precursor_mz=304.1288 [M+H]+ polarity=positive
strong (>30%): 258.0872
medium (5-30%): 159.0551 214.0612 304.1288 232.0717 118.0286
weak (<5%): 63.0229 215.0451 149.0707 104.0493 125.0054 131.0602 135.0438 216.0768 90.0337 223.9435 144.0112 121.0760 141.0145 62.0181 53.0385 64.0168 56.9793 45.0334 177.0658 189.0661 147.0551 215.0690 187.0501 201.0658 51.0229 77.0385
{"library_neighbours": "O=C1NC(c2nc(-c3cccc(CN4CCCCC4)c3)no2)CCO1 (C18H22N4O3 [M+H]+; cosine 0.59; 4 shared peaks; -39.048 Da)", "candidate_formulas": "C15H17N3O4 (-1.3 ppm), C11H21F3NO3P (+1.3 ppm), C10H18ClN7O2 (+1.6 ppm), C9H23Cl2N5O2 (-4.5 ppm); 14 CHNOPSFCl formulas within 5 ppm", "formula": "C15H17N3O4", "precursor_ion": "C15H18N3O4+", "fragments": "258.0872 C13H12N3O3+; 232.0717 C11H10N3O3+; 215.0451 C11H7N2O3+; 214.0612 C11H8N3O2+", "neutral_losses": "C2H6O (ethanol) to 258.0872", "groups": "methoxy; pyridine; furan; pyrimidine", "smiles": "C(COCC)n1cnc2c(oc3nc(OC)cc(C)c32)c1=O", "instrument": "Orbitrap ID-X, MSn scans merged into one pseudo-MS2", "collision_energy": "NCE 20/30/40/60 merged"}
